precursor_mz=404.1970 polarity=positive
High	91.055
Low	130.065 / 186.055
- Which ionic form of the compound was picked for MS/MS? [M+H]+
- What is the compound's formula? C24H25N3O3
- What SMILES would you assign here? CN(CC1CC1)C(=O)C12CCC(=O)N1c1ccccc1C(=O)N2Cc1ccccc1
- MS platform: Bruker timsTOF Pro 2
- Energy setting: 60 eV
- Collision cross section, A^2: 191.7
